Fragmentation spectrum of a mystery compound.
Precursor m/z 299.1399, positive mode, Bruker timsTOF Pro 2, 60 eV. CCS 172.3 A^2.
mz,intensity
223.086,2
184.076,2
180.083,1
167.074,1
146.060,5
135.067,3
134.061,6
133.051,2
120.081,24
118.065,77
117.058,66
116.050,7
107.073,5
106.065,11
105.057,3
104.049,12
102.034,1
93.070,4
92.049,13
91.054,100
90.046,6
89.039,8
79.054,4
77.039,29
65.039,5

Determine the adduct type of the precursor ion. [M+H]+
Identify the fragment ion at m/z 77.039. C6H5+
How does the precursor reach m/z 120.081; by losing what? C9H9NO3
Substructure-indicative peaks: 77.039 = phenyl
Formula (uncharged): C17H18N2O3
Rings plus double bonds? 10
Functional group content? ester; amide; methoxy; aniline nitrogen; benzene ring
Annotation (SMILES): COC(=O)CNc1cc(C(=O)Nc2ccccc2)ccc1C
